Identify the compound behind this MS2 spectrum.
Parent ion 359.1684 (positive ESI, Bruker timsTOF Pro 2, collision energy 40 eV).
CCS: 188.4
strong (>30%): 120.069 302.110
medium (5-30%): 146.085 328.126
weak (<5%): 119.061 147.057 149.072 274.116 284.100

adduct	[M+H]+
neutral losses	CH5N (methylamine) to 328.126
formula	C19H20F2N4O
smiles	CN1CCN(c2cc(C(=O)N3CCc4c(F)cc(F)cc43)ccn2)CC1
